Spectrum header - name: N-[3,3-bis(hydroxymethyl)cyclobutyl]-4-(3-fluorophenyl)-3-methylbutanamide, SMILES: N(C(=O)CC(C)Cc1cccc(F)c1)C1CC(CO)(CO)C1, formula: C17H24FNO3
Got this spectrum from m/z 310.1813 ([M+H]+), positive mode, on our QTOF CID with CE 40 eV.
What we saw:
abundant, over 30%: m/z 109.0449
less abundant, 5 to 30%: m/z 77.0387, 79.0544, 96.0807, 97.0649, 132.1020, 146.0525, 161.0769, 179.0865
low abundance, up to 5%: m/z 67.0543, 123.0606, 151.0917
Collision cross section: 170.7
